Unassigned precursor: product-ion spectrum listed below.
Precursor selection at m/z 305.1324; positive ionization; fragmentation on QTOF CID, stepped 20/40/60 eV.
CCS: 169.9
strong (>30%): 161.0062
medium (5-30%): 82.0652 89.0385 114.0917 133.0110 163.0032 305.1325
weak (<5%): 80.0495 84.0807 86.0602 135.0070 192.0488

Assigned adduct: [M+H]+. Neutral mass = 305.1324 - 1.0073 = 304.1251 Da.
Candidate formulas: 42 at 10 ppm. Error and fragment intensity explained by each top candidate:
C7H22FN6O2PS +1.5 ppm, 84%
C10H19F3N2O5 +1.7 ppm, 76%
C16H20N2O2S +1.9 ppm, 96%
C11H21ClN6S +4.7 ppm, 71%
Assigned: C16H20N2O2S; ppm error +1.9; rings + double bonds 8.
Fragment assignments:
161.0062 C9H5OS+, loss of C7H16N2O
133.0110 C8H5S+, loss of C8H16N2O2
114.0917 C6H12NO+, loss of C10H9NOS
82.0652 C5H8N+, loss of C11H13NO2S
With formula C16H20N2O2S, the structure that explains the spectrum is O=C(c1csc2ccccc12)N(C)C1CCN(OC)CC1.
